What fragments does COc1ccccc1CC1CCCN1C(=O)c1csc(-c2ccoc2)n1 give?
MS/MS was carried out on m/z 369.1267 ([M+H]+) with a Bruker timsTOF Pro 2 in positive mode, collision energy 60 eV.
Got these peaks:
91.0546 45
106.0291 33
118.0289 3
121.0655 8
122.0064 12
150.0014 55
177.9962 100
196.0071 3
